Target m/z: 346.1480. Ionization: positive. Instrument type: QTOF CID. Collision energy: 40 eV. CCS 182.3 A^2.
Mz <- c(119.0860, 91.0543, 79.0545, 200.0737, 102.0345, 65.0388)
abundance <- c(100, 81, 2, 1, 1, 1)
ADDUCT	[M+H]+
NEUTRAL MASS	345.1399
CANDIDATE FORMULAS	C19H21ClFN3 (-0.2 ppm), C9H19ClF3N9 (+0.9 ppm), C11H25ClFN5O2S (+1.7 ppm), C19H23NO3S (+2.5 ppm); 58 CHNOPSFCl formulas within 10 ppm
FORMULA	C19H23NO3S
FRAGMENTS	119.0860 C9H11+, 91.0543 C7H7+
GROUPS	amide, sulfone, benzene ring
SMILES	CC(C)(C(=O)NCCS(=O)(=O)Cc1ccccc1)c1ccccc1
